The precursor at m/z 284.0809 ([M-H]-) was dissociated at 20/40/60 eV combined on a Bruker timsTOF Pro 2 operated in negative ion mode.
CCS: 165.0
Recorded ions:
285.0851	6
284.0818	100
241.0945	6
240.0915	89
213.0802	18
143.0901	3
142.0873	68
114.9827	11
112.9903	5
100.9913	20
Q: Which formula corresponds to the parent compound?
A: C12H16ClN3O3
Q: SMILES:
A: CC1(C)CCN(C(=O)Cn2cc(Cl)cn2)C1C(=O)O
